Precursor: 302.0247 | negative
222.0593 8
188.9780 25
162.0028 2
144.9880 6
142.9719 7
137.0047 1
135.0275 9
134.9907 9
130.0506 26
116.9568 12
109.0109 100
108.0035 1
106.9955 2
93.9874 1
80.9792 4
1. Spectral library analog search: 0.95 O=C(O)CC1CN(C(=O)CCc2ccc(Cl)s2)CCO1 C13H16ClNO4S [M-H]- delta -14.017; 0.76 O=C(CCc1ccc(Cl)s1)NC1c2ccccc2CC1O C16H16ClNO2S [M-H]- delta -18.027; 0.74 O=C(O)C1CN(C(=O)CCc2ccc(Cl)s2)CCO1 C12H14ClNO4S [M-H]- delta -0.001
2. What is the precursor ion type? [M-H]-
3. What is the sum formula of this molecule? C12H14ClNO4S
4. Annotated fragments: 130.0506 C5H8NO3-, 116.9568 C4H2ClS-, 109.0109 C6H5S-
5. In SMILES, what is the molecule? c1(Cl)ccc(CCC(=O)N2CCOCC2C(=O)O)s1
6. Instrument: Bruker timsTOF Pro 2
7. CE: 40 eV
8. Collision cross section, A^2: 179.6
